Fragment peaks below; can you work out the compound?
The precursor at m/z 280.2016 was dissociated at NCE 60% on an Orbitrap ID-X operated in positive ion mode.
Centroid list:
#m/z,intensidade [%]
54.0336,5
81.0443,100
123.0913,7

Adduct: [M+H]+
Neutral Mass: 279.1947
Fragments: 123.0913 C7H11N2+; 81.0443 C4H5N2+; 54.0336 C3H4N+
Formula: C15H25N3O2
Rdbe: 5
Smiles: CC(C)n1cc(CN2CCCC(CCC(=O)O)C2)cn1
